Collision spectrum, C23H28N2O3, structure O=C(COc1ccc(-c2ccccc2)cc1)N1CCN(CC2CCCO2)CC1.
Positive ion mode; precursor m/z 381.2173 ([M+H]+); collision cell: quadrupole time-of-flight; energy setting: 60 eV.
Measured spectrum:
strong (>30%): 70.0652 97.0762 98.0839 99.0919 152.0629 153.0703 155.0857
medium (5-30%): 84.0570 84.0681 114.0918 141.1028 183.0807
CCS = 195.4
